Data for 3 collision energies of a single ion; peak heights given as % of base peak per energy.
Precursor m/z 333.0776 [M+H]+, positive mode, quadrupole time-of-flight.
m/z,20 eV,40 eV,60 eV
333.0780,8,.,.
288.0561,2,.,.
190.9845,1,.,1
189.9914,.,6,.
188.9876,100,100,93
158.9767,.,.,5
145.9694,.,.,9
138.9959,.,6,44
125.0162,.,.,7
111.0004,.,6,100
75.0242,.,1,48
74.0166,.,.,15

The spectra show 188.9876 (C8H7Cl2O+) as the strongest signal at low energy, with 111.0004 (C6H4Cl+) taking its place at high energy.
{"fragments": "188.9876 C8H7Cl2O+; 138.9959 C7H4ClO+; 111.0004 C6H4Cl+", "formula": "C14H18Cl2N2O3", "smiles": "N1(Cc2cc(Cl)c(OC)cc2Cl)CCOC(C)C1C(N)=O"}
